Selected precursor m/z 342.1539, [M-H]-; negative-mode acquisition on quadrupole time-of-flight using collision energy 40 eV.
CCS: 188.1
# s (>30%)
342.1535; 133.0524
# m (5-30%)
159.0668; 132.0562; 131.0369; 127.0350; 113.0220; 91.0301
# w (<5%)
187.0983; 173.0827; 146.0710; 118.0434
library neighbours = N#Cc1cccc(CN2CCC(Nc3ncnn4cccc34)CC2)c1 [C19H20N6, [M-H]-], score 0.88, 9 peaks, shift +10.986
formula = C18H19F2N5
smiles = c1cc(F)c(F)cc1CN1CCC(Nc2ncnn3cccc23)CC1
